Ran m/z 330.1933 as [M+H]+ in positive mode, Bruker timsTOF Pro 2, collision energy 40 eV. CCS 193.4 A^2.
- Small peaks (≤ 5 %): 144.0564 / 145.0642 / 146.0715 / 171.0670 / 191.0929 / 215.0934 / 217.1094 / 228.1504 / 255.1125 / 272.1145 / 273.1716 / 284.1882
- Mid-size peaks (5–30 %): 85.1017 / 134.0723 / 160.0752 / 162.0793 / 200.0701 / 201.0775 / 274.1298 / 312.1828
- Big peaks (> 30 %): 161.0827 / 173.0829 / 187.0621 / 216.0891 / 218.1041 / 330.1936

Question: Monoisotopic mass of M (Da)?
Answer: 329.1852
Question: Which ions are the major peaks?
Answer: 218.1041 C10H12N5O+; 216.0891 C10H10N5O+; 173.0829 C9H9N4+
Question: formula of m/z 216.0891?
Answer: C10H10N5O+
Question: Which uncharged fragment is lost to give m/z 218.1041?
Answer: C7H12O
Question: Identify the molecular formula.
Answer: C17H23N5O2
Question: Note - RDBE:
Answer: 9
Question: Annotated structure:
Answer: CC(C(=O)NCC(=O)Nc1ccc(-n2cncn2)cc1)C(C)(C)C
Question: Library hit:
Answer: 2,3,3-trimethyl-N-({[4-(1H-1,2,4-triazol-1-yl)phenyl]carbamoyl}methyl)butanamide
